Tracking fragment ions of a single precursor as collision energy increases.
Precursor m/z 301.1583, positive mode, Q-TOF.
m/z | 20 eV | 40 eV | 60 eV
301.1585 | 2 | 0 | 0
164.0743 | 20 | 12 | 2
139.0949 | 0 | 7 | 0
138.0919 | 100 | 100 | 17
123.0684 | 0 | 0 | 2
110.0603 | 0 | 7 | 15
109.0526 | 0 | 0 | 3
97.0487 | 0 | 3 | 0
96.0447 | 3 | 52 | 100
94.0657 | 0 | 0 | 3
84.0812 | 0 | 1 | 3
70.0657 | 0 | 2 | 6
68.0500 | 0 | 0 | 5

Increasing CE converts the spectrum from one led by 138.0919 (C8H12NO+) to one led by 96.0447 (C5H6NO+).
adduct: [M+H]+
formula: C14H24N2O3S
smiles: CS(=O)(=O)CC1CCN(Cc2oc(CCC)nc2C)C1
